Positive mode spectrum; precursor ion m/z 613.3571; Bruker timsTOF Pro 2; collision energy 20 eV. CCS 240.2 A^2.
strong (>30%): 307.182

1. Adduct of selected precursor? [2M+H]+
2. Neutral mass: 306.1744
3. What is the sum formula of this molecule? C17H23FN2O2
4. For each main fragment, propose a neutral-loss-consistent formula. 307.182 C17H24FN2O2+
